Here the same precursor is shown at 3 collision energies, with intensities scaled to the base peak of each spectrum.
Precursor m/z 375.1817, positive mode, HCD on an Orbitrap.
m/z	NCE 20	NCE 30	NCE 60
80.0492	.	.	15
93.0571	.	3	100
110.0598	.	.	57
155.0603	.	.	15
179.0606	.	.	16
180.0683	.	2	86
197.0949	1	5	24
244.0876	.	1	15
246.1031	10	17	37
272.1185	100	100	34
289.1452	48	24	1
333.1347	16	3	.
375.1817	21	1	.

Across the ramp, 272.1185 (C18H14N3+) is the base peak at the low end and 93.0571 (C6H7N+) at the high end.
Q: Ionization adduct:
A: [M+H]+
Q: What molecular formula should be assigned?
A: C22H22N4O2
Q: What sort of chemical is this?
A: N-alkylindoles
Q: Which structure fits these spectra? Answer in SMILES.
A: CC(C)OC(=O)NC1Cc2c(n(Cc3ccccn3)c3ccc(C#N)cc23)C1
